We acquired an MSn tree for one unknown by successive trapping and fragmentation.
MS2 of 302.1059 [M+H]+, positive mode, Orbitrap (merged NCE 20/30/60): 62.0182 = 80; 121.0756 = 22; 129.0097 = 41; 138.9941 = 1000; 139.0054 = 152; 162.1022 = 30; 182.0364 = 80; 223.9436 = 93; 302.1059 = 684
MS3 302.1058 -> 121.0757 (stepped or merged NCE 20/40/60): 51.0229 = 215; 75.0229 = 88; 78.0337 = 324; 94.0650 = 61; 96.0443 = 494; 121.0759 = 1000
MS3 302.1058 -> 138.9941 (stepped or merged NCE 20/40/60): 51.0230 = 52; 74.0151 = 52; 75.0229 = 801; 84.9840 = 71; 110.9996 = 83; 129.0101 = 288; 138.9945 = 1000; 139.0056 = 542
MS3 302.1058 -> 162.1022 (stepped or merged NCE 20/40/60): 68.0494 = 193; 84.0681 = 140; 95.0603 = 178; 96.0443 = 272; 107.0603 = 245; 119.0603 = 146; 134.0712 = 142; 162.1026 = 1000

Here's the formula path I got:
C16H17ClN3O+ -(C9H8ClNO)-> C7H9N2+
C16H17ClN3O+ -(C9H13N3)-> C7H4ClO+
C16H17ClN3O+ -(C7H5ClO)-> C9H12N3+
FORMULA: C16H16ClN3O
SMILES: C(=O)(c1ccccc1Cl)N1CCN(c2ccccn2)CC1
NAME: 1-(2-chlorobenzoyl)-4-(2-pyridinyl)piperazine
